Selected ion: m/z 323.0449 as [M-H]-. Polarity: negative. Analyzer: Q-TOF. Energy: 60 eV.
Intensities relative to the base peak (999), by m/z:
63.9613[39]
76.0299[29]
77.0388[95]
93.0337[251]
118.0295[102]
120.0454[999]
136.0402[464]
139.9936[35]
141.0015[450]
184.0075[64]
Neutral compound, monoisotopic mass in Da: 324.0528
Proposed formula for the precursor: C12H11N4O5S-
Major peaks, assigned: 184.0075 C7H6NO3S-, 141.0015 C6H5O2S-, 139.9936 C4H2N3OS-, 120.0454 C7H6NO-, 118.0295 C7H4NO-, 77.0388 C6H5-, 63.9613 O2S-
Propose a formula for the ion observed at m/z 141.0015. C6H5O2S-
The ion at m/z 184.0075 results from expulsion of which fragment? C5H5N3O2
Elemental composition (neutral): C12H12N4O5S
Translate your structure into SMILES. Cn1ncc(NS(=O)(=O)c2ccc(C(N)=O)cc2)c1C(=O)O
